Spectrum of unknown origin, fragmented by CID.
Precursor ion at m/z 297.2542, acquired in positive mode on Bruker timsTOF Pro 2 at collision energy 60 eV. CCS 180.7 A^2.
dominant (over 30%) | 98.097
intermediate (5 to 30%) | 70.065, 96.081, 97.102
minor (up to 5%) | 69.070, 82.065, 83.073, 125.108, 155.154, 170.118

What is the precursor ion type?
[M+H]+
Q: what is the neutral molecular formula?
C17H32N2O2
In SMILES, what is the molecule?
CCC(OC1CCCC(C)C1)C(=O)NC1CCN(C)CC1
Name:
2-[(3-methylcyclohexyl)oxy]-N-(1-methylpiperidin-4-yl)butanamide
